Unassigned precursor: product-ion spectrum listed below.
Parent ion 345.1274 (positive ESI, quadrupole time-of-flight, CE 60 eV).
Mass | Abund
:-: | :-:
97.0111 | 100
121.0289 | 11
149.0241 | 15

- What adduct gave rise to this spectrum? [M+H]+
- What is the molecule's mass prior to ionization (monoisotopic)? 344.1195
- Give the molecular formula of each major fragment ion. 149.0241 C8H5O3+, 121.0289 C7H5O2+, 97.0111 C5H5S+
- What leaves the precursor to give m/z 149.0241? C10H16N2S
- Which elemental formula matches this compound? C18H20N2O3S
- Please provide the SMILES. O=C(c1ccc2c(c1)OCO2)N1CCCN(Cc2cccs2)CC1
